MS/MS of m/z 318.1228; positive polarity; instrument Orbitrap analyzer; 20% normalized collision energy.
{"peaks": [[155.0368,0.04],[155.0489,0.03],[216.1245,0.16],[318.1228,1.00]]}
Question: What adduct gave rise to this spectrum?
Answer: [M+H]+
Question: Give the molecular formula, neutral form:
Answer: C14H16ClN7
Question: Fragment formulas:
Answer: 216.1245 C11H14N5+; 155.0368 C7H8ClN2+
Question: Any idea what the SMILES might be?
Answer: Cc1nc(N2CC(Cn3cc(Cl)cn3)C2)c2cnn(C)c2n1
